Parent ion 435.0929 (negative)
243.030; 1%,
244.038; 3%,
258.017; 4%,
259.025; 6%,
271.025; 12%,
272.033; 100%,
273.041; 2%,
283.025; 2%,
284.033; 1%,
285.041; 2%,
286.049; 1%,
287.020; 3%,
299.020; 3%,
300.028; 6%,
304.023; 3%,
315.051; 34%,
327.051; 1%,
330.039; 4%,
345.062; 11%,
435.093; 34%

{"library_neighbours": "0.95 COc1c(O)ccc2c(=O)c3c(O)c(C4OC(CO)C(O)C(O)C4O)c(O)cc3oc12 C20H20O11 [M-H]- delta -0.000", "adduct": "[M-H]-", "candidate_formulas": "C20H20O11 (-0.9 ppm), C15H17N8O6P (-1.6 ppm), C17H17F5N4O2S (+2.2 ppm), C16H19ClF6N2O3 (+3.1 ppm); 150 CHNOPSFCl formulas within 5 ppm", "formula": "C20H20O11", "rdbe": "11", "class": "Benzopyrans", "np_class": "Shikimates and Phenylpropanoids; Xanthones", "smiles": "COc1cc2c(=O)c3c(O)c(C4OC(CO)C(O)C(O)C4O)c(O)cc3oc2cc1O", "name": "7-O-Methylmangiferin", "instrument": "Orbitrap ID-X", "collision_energy": "stepped or merged NCE 20/30/45/60"}
